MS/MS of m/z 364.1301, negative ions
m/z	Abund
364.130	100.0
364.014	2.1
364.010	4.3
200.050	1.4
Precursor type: [M-H]-. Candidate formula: C20H19N3O4. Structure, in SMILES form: c1ccc(-n2c(=O)[nH]c3cc(C(=O)NC(CO)C4CC4)ccc3c2=O)cc1. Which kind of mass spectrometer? Orbitrap ID-X. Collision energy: NCE 20.
